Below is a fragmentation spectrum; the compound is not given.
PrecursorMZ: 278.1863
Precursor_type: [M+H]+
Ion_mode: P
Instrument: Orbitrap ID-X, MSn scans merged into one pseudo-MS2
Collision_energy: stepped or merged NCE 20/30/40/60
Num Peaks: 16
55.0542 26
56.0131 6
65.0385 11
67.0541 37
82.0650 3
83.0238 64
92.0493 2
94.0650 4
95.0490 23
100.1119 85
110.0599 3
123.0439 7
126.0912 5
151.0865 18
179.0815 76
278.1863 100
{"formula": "C15H23N3O2", "smiles": "Cc1noc(C2C(C(=O)N3CCCCCC3)C2(C)C)n1"}
